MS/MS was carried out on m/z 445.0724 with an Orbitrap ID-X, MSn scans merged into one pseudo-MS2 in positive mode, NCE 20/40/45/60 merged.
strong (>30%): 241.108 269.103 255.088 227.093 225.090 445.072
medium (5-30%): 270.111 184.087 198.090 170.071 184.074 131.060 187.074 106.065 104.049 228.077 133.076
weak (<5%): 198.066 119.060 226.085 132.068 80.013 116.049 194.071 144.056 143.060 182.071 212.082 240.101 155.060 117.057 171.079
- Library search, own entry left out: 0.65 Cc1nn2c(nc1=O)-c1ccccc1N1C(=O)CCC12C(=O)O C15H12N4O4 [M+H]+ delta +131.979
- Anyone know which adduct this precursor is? [M+H]+
- Monoisotopic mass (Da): 444.0659
- Neutral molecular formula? C20H17ClN4O4S
- Interpreted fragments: 269.103 C14H13N4O2+; 255.088 C13H11N4O2+; 241.108 C13H13N4O+
- Structure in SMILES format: COc1ccc2nc(-c3ccc(OC)c(NS(=O)(=O)c4ccccc4Cl)c3)cn2n1
